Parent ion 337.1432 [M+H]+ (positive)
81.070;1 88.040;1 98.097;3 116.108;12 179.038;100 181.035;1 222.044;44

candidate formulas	C16H21ClN4O2 (+1.8 ppm), C8H19F3N6O5 (-2.9 ppm), C13H24F4O3S (-6.9 ppm); 63 CHNOPSFCl formulas within 10 ppm
formula	C16H21ClN4O2
smiles	Cn1c(CNC(=O)N2CCCC(CO)C2)nc2cccc(Cl)c21
instrument	Bruker timsTOF Pro 2
collision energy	40 eV
ccs	178.2
